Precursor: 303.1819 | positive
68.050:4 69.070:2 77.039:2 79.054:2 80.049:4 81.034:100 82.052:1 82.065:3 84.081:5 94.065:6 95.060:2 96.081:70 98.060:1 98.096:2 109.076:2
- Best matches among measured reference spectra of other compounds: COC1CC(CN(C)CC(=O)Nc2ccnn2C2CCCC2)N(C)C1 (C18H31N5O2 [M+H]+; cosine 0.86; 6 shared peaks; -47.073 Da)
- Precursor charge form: [M+H]+
- What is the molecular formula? C16H22N4O2
- Output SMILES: Cc1cnn(CC2CCCN2CC(=O)NCc2ccco2)c1
- MS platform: Bruker timsTOF Pro 2
- Which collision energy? 60 eV
- Collision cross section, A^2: 174.0
